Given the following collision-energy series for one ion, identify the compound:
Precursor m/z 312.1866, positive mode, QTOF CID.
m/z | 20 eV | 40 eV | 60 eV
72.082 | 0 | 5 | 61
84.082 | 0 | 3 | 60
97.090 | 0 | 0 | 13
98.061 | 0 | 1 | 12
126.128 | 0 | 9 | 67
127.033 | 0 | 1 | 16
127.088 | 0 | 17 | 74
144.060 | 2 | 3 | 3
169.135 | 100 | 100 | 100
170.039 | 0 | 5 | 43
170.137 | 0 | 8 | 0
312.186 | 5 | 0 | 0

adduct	[M+H]+
fragments	170.039 C6H8N3OS+, 169.135 C9H17N2O+, 127.088 C6H11N2O+, 127.033 C5H7N2S+, 126.128 C8H16N+, 98.061 C5H8NO+, 97.090 C6H11N+, 84.082 C5H10N+
formula	C14H25N5OS
smiles	CCC(CNC(=O)Nc1nnc(C(C)C)s1)N1CCCC1
